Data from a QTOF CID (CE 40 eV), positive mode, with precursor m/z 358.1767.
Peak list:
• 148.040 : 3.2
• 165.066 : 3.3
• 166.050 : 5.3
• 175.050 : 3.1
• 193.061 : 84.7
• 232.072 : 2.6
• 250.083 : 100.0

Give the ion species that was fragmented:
[M+H]+
Monoisotopic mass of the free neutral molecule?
357.1689
State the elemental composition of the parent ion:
C19H24N3O4+
For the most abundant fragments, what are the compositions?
250.083 C11H12N3O4+; 175.050 C9H7N2O2+
Ion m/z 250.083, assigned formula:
C11H12N3O4+
From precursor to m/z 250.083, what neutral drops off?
C8H12
What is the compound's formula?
C19H23N3O4
What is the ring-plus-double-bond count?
10
Functional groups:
ester, pyridine, pyrimidine
Give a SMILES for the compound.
Cc1c(C(=O)OCC2CC=CCC2C)cnc2c1c(=O)n(C)c(=O)n2C
Molecule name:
(6-methylcyclohex-3-en-1-yl)methyl 1,3,5-trimethyl-2,4-dioxo-1H,2H,3H,4H-pyrido[2,3-d]pyrimidine-6-carboxylate
